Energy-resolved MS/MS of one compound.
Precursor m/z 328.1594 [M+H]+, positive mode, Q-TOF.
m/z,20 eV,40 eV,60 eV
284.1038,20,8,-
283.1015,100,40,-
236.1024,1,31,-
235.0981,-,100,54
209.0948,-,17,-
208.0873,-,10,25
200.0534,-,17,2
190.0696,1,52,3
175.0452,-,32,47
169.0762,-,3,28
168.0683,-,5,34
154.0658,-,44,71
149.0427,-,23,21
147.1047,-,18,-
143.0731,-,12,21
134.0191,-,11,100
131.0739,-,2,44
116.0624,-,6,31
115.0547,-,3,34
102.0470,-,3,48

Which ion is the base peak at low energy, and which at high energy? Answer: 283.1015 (C15H15N4S+) and 134.0191 (C8H6S+), respectively.
- Formula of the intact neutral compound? C17H21N5S
- Best-matching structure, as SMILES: CSc1ccc(C(CNc2ccnc3ccnn23)N(C)C)cc1
